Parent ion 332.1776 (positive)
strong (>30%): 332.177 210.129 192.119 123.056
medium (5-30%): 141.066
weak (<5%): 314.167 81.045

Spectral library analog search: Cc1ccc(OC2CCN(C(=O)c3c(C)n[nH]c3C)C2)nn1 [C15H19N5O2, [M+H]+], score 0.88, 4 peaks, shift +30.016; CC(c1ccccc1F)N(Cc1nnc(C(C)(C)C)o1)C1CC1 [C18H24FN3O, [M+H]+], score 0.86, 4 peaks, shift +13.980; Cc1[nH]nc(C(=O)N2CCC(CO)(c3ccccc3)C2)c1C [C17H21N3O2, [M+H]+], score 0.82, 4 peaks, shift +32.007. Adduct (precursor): [M+H]+. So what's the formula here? C18H22FN3O2. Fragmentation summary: 314.167 C18H21FN3O+; 210.129 C12H17FNO+; 192.119 C12H15FN+. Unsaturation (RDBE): 9. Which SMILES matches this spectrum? O=C(CCc1cnc[nH]1)N1CCC(O)(Cc2ccccc2F)CC1. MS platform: Bruker timsTOF Pro 2. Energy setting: 20 eV. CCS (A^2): 184.7.
